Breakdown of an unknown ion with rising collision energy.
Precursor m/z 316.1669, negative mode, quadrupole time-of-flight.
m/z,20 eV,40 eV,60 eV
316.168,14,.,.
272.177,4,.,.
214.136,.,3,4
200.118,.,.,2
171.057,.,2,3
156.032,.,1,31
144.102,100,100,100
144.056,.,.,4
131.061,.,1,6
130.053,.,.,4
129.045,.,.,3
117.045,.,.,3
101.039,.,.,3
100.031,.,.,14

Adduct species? [M-H]-
What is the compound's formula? C17H23N3O3
What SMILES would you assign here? Cn1nc(CC(=O)N(CC(=O)O)CC(C)(C)C)c2ccccc21
So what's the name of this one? 2-[N-(2,2-dimethylpropyl)-2-(1-methyl-1H-indazol-3-yl)acetamido]acetic acid
